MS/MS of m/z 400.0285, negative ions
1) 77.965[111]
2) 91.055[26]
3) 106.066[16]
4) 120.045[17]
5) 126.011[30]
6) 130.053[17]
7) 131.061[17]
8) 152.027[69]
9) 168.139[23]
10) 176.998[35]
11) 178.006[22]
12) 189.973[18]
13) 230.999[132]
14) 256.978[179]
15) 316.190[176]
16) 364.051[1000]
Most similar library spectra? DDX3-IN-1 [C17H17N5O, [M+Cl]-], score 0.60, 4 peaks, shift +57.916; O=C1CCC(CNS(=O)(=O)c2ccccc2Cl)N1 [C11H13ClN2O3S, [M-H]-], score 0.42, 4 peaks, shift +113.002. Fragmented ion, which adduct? [M+Cl]-. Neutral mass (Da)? 365.0601. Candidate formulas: C12H20ClF3NO2PS (-0.5 ppm), C16H16ClN3O3S (-2.7 ppm), C10H21Cl2N3O5S (+3.3 ppm); 65 CHNOPSFCl formulas within 5 ppm. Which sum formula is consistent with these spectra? C16H16ClN3O3S. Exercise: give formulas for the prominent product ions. 364.051 C16H15ClN3O3S-, 152.027 C8H7ClN-, 126.011 C6H5ClN-, 77.965 NO2S-. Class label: Benzodiazines. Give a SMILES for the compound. Cc1ccccc1N1C(=O)c2cc(S(N)(=O)=O)c(Cl)cc2NC1C. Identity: BIDD:GT0410. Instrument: Orbitrap ID-X, MSn scans merged into one pseudo-MS2. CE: NCE 15/20/40/60 merged.
